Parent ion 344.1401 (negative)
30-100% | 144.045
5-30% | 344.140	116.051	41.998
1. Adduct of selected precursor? [M-H]-
2. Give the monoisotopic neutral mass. 345.1477
3. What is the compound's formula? C21H19N3O2
4. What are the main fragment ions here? 144.045 C9H6NO-, 116.051 C8H6N-, 41.998 CNO-
5. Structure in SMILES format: Cn1cc(CCNC(=O)c2cc(=O)[nH]c3ccccc23)c2ccccc21
6. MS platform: Orbitrap ID-X, MSn scans merged into one pseudo-MS2
7. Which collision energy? NCE 20/40/45/60 merged
